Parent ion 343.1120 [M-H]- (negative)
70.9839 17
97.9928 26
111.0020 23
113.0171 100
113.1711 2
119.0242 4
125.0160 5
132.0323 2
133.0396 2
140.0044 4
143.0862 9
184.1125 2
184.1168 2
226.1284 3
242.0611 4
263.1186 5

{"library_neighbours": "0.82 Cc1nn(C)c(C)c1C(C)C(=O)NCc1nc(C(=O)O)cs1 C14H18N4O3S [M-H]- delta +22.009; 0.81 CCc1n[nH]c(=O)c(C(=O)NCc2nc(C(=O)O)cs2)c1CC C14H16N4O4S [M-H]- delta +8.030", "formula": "C18H20N2O3S", "fragments": "143.0862 C11H11-, 140.0044 C5H4N2OS-, 113.0171 C4H5N2S-, 111.0020 C4H3N2S-", "smiles": "CC(C)c1ccc(C2CC2C(=O)NCc2nc(C(=O)O)cs2)cc1", "instrument": "Bruker timsTOF Pro 2", "collision_energy": "60 eV", "ccs": "202.2"}
